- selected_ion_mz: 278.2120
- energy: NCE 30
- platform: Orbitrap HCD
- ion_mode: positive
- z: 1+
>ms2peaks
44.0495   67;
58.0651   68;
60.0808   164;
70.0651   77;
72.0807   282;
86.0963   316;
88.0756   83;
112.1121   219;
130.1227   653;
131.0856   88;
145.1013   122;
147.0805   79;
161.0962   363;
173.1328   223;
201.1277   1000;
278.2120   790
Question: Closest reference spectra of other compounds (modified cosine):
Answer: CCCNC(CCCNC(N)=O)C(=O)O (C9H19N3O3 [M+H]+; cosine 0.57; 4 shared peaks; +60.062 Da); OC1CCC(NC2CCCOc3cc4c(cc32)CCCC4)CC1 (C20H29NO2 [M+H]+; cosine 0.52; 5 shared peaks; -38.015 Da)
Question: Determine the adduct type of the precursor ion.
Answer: [M+H]+
Question: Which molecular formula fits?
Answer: C17H27NO2
Question: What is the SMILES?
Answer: Cc1ccc(OCC(O)C(C)NC(C)C)c2c1CCC2
Question: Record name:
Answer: Zenidolol
